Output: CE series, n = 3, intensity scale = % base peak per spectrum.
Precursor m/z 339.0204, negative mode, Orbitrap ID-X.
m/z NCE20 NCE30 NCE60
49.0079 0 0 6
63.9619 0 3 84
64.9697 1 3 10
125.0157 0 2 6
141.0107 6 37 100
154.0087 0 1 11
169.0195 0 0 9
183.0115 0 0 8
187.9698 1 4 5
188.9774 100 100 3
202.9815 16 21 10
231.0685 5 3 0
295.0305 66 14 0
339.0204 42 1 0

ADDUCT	[M-H]-
FRAGMENTS	295.0305 C13H12ClN2O2S-, 64.9697 HO2S-, 63.9619 O2S-
FORMULA	C14H13ClN2O4S
SMILES	Cc1cc(S(=O)(=O)NCc2cc(Cl)ccn2)ccc1C(=O)O
